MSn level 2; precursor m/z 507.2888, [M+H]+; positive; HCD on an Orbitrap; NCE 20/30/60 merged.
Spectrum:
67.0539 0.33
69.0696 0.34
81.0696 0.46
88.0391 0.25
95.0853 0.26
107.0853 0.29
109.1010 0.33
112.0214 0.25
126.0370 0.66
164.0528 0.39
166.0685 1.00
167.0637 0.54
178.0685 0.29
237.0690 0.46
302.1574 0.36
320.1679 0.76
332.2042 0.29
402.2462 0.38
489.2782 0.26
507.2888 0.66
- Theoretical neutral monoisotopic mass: 506.2814
- Best-matching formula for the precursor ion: C27H43N2O5S+
- Major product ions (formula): 489.2782 C27H41N2O4S+, 126.0370 C6H8NS+
- Note: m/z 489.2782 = C27H41N2O4S+
- Neutral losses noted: H2O (water) to 489.2782
- Provide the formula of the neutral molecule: C27H42N2O5S
- RDBE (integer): 8
- Chemical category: Epothilones and analogues
- Present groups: lactam; ketone; alcohol; thiazole; epoxide
- SMILES: CC(=Cc1csc(C)n1)C1CC2OC2(C)CCCC(C)C(O)C(C)C(=O)C(C)(C)C(O)CC(=O)N1
- Name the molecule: Ixabepilone
